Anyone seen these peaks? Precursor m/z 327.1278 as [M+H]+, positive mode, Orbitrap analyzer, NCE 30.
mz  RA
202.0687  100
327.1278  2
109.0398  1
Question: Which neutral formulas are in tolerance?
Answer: C17H18N4OS (+1.2 ppm), C8H18F4N4O5 (-2.5 ppm), C12H13F3N8 (-3.1 ppm), C15H23N2O2PS (-3.9 ppm), C16H23ClN2OS (-4.4 ppm); 23 CHNOPSFCl formulas within 5 ppm
Question: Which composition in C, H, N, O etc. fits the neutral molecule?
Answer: C17H18N4OS
Question: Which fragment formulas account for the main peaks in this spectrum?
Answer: 202.0687 C12H12NS+
Question: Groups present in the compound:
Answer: amide, benzene ring, pyrazole, thiazole
Question: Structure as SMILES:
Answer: Cc1sc(CCNC(=O)c2ccnn2C)nc1-c1ccccc1
